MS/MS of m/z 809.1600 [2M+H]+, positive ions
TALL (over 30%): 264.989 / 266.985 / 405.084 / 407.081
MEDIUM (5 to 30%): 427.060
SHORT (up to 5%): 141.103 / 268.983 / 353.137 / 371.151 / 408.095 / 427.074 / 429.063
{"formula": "C20H18ClFN2O2S", "smiles": "O=C1CC2(CN1)CC(NC(=O)c1c(F)cccc1Sc1ccc(Cl)cc1)C2", "instrument": "Bruker timsTOF Pro 2", "collision_energy": "stepped 20/40/60 eV", "ccs": "272.2"}
